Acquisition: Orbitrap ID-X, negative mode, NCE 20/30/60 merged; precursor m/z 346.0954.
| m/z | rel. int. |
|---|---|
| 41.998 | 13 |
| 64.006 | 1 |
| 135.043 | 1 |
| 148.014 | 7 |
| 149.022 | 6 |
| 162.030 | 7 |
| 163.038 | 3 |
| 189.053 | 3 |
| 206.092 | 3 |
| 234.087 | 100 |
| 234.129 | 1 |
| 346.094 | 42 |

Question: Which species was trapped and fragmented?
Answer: [M-H]-
Question: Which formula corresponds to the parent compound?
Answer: C17H18ClN3O3
Question: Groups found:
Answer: lactam; urea; benzene ring; aryl chloride
Question: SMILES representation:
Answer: O=C1NC2=C(C(=O)N(CC3CCCO3)C2)C(c2ccccc2Cl)N1
